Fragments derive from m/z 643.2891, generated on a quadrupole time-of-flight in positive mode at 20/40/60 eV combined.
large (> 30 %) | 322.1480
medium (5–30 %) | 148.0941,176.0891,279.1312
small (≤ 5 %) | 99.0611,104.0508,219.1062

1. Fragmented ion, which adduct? [2M+H]+
2. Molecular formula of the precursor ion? C30H35F4N10O2+
3. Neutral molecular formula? C15H17F2N5O
4. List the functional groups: amide, benzene ring
5. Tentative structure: c1cccc(-c2nnnn2CC(=O)N2CC(C)(CC(F)F)C2)c1
